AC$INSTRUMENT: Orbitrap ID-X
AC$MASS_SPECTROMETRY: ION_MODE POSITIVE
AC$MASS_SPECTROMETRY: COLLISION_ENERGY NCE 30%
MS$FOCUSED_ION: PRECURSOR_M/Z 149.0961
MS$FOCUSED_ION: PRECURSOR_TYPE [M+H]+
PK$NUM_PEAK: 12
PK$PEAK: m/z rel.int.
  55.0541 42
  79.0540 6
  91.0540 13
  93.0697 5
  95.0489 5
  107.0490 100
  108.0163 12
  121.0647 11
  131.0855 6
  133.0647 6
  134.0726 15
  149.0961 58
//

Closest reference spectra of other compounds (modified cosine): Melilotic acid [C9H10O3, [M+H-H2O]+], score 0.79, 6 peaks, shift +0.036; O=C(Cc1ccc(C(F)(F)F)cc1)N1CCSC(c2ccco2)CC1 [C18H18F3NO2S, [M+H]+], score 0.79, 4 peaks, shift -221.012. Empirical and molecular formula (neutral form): C10H12O. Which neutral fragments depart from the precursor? CH3 (a methyl radical) to 134.0726; C3H6 (propene) to 107.0490. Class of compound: Tropones. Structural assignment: CC(C)c1cccc(=O)cc1. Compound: Nezukone. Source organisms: Etlingera elatior, Alpinia zerumbet.
